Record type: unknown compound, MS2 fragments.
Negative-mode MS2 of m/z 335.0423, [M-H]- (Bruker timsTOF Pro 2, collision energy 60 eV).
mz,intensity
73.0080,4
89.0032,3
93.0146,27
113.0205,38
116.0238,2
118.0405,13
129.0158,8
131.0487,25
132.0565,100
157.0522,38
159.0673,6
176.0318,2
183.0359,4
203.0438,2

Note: [M-H]- assumed; M = 335.0423 + 1.0073 = 336.0496 Da.
Of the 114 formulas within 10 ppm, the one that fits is C14H10F2N4O2S (+1.0 ppm, RDBE 11).
MS2 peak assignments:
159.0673 C8H7N4-, loss of C6H2F2O2S
157.0522 C8H5N4-, loss of C6H4F2O2S
113.0205 C6H3F2-, loss of C8H6N4O2S
93.0146 C6H2F-, loss of C8H7FN4O2S
73.0080 C6H-, loss of C8H8F2N4O2S
Assigned: 3,5-difluoro-N-[2-(1H-pyrazol-1-yl)pyridin-3-yl]benzene-1-sulfonamide / C14H10F2N4O2S / c1c(F)cc(S(=O)(=O)Nc2cccnc2-n2cccn2)cc1F
Closely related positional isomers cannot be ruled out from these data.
